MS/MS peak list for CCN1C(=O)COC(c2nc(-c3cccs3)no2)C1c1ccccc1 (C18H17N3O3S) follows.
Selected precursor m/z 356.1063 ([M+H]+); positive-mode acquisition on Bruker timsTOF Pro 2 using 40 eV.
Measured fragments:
strong (30-100%): m/z 91.055 [C7H7+]	118.066 [C8H8N+]	176.072 [C10H10NO2+]
medium (5-30%): m/z 103.055 [C8H7+]	105.071 [C8H9+]	137.018 [C6H5N2S+]	146.097 [C10H12N+]	204.103 [C12H14NO2+]
Ion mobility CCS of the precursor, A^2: 183.0
